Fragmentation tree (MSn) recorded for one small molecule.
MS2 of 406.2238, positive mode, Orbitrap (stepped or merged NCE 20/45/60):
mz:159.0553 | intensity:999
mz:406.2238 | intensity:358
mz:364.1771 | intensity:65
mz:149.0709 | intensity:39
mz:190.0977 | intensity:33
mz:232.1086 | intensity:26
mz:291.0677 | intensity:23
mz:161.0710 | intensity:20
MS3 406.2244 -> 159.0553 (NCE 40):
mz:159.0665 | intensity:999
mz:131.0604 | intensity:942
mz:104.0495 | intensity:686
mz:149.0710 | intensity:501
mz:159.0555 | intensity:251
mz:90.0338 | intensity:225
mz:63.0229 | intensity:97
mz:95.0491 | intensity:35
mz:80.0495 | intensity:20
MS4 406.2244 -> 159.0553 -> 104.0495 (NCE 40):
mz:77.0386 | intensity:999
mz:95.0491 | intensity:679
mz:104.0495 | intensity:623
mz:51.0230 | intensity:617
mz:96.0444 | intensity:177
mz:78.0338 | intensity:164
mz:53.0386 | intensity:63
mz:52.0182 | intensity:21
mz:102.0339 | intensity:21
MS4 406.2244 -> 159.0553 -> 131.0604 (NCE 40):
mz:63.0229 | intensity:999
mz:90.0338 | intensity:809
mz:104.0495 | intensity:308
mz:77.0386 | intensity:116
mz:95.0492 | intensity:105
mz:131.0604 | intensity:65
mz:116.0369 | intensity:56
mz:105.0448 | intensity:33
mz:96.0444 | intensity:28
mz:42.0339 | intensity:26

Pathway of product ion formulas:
C23H28N5O2+ -(C14H21N3O)-> C9H7N2O+ -(C2HNO)-> C7H6N+
C23H28N5O2+ -(C14H21N3O)-> C9H7N2O+ -(CO)-> C8H7N2+
1. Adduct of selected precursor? [M+H]+
2. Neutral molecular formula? C23H27N5O2
3. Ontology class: Organoheterocyclic compounds > Piperidines > N-acylpiperidines
4. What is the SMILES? Cc1nc2ccc(C(=O)N3CCC4(CC3)CC(=O)c3c(cnn3C(C)C)C4)cc2[nH]1
